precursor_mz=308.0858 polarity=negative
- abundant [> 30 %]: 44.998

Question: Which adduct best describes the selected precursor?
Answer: [M+HCOO]-
Question: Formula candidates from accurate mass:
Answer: C15H15ClFN (-0.4 ppm), C8H17N5OS2 (+0.6 ppm), C10H12F3N3O2 (-2.1 ppm); 8 CHNOPSFCl formulas within 5 ppm
Question: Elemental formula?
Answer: C10H12F3N3O2
Question: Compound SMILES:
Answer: O=C(Cn1ccc(C(F)(F)F)n1)N1CC(CO)C1
Question: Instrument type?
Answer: Orbitrap ID-X
Question: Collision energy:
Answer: merged NCE 15/20/60
